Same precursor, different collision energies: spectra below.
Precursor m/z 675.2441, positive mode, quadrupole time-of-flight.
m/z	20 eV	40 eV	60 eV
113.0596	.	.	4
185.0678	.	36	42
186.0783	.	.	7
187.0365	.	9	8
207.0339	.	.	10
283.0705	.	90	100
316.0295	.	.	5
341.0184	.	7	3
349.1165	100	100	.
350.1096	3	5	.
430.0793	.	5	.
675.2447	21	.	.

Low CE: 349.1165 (C18H18N2NaO4+) most intense. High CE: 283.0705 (C15H11N2O4+) most intense.
Question: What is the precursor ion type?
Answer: [2M+Na]+
Question: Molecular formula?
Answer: C18H18N2O4
Question: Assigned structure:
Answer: CCOc1ccc(C#N)cc1NC(=O)C1C2C=CC(C2)C1C(=O)O
